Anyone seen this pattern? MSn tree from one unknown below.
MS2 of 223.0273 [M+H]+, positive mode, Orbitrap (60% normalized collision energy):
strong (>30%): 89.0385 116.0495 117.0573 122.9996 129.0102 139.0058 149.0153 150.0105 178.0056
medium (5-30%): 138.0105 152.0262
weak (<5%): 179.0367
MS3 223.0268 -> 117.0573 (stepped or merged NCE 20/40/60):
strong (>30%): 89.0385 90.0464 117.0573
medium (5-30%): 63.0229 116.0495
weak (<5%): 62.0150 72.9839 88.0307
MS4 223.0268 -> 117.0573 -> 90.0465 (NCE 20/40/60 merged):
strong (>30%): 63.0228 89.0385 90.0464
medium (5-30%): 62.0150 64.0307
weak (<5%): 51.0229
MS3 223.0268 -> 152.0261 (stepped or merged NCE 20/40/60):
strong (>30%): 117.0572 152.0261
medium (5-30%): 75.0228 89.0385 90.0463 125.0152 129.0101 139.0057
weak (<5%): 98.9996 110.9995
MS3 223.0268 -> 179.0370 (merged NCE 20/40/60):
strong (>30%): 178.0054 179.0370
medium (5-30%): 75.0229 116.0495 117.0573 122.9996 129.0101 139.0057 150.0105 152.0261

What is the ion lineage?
C10H8ClN2O2+ -(CO2)-> C9H8ClN2+
{"formula": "C10H7ClN2O2", "smiles": "O=C(O)c1cn[nH]c1-c1ccccc1Cl"}
